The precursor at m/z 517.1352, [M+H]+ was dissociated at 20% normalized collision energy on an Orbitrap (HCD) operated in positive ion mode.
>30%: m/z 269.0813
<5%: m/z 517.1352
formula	C25H24O12
precursor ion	C25H25O12+
smiles	COc1ccc(-c2coc3cc(OC4OC(COC(=O)CC(=O)O)C(O)C(O)C4O)ccc3c2=O)cc1
main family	Fabaceae
